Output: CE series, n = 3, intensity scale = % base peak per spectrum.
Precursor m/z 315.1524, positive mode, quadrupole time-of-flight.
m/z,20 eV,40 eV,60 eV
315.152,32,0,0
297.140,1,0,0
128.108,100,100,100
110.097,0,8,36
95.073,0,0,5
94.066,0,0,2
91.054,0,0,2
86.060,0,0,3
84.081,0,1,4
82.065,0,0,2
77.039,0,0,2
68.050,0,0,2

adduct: [M+H]+
fragments: 128.108 C7H14NO+, 110.097 C7H12N+
formula: C15H20F2N2O3
smiles: c1ccc(NC(=O)C(C)N2CC(C)C(O)C2)c(OC(F)F)c1
